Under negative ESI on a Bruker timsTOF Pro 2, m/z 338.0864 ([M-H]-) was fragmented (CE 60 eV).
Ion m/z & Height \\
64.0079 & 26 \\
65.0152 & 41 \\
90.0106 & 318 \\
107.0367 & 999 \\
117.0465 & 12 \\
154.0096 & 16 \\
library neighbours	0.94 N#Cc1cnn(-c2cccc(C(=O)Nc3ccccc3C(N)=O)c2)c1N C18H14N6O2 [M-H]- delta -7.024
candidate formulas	C13H23Cl2N3OS (-0.6 ppm), C17H11F2N5O (+1.5 ppm), C11H21N3O5S2 (+4.2 ppm), C16H13N5O4 (-9.1 ppm), C15H21Cl2F2NO (-9.3 ppm); 74 CHNOPSFCl formulas within 10 ppm
formula	C17H11F2N5O
smiles	N#Cc1cnn(-c2cccc(C(=O)Nc3ccc(F)c(F)c3)c2)c1N
